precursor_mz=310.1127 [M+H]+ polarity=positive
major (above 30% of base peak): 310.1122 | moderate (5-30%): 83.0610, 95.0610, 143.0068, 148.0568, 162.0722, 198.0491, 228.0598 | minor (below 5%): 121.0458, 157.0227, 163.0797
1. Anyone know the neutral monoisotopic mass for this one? 309.1044
2. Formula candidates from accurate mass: C16H15N5S (+2.0 ppm), C15H17ClFN3O (+3.3 ppm), C10H17ClF5N3 (+7.5 ppm), C12H21ClFN3OS (-7.7 ppm), C10H20ClN5O2S (+9.1 ppm); 41 CHNOPSFCl formulas within 10 ppm
3. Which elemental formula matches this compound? C15H17ClFN3O
4. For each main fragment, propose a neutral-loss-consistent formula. 228.0598 C11H12ClFNO+, 198.0491 C10H10ClFN+, 163.0797 C10H10FN+, 162.0722 C10H9FN+, 157.0227 C8H7ClF+, 148.0568 C9H7FN+, 143.0068 C7H5ClF+, 83.0610 C4H7N2+
5. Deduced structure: n1cc(CN2CCOC(c3ccc(F)cc3Cl)C2)n(C)c1
6. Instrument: Bruker timsTOF Pro 2
7. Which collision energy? 20/40/60 eV combined
8. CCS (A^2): 173.1
